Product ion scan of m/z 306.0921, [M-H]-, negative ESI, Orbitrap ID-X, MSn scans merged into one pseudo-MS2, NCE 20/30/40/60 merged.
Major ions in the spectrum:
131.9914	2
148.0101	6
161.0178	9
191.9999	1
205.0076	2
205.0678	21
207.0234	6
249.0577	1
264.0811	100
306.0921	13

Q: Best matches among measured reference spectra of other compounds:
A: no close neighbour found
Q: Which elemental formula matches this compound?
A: C14H17N3O3S
Q: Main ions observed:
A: 264.0811 C12H14N3O2S-, 207.0234 C9H7N2O2S-, 205.0678 C10H11N3S-, 161.0178 C8H5N2S-, 148.0101 C7H4N2S-
Q: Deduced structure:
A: COC(=O)c1cnc(NCCCNC(C)=O)c2ccsc12
